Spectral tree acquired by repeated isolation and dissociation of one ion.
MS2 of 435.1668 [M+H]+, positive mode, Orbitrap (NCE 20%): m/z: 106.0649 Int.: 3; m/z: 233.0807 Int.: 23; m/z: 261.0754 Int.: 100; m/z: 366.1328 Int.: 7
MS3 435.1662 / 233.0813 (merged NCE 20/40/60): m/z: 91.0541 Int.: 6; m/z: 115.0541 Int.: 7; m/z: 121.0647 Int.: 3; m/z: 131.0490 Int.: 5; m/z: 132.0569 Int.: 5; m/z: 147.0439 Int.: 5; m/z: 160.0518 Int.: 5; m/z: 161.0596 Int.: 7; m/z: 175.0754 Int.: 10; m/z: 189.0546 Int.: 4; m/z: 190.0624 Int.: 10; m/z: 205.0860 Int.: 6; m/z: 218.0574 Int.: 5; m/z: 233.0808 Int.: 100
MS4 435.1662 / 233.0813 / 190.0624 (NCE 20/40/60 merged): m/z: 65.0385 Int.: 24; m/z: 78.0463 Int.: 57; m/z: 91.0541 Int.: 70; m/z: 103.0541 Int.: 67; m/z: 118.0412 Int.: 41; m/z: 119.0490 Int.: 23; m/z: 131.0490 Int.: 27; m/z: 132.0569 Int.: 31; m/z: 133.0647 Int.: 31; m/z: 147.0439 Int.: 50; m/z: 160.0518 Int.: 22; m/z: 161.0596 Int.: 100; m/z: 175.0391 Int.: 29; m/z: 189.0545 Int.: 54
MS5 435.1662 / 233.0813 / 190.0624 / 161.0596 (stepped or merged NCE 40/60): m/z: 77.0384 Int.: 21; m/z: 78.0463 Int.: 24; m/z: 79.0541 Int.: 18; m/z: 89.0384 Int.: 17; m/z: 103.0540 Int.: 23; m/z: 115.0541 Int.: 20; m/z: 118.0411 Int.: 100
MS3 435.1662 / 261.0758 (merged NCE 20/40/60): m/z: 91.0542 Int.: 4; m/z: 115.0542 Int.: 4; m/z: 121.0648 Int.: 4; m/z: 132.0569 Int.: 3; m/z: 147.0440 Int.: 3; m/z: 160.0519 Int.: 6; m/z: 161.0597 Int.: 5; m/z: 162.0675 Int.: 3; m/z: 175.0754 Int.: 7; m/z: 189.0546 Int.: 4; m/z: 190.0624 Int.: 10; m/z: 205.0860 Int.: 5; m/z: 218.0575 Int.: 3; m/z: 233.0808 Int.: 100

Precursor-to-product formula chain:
C23H23N4O5+, minus C10H10N4O gives C13H13O4+, minus C2H3O gives C11H10O3+, minus CHO gives C10H9O2+
C23H23N4O5+, minus C9H10N4 gives C14H13O5+
FORMULA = C23H22N4O5
SMILES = COc1cc(OC)c2c(C)c(CC(=O)Nc3ccc(Cn4cncn4)cc3)c(=O)oc2c1
